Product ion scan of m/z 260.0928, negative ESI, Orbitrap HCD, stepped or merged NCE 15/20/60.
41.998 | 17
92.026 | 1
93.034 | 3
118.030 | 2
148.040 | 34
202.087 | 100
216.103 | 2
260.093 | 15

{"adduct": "[M-H]-", "formula": "C14H15NO4", "diagnostic_ions": "41.998 = cyanate", "groups": "carboxylic acid; amide; benzene ring", "smiles": "O=C(O)COc1ccc(C(=O)N2CC=CCC2)cc1"}
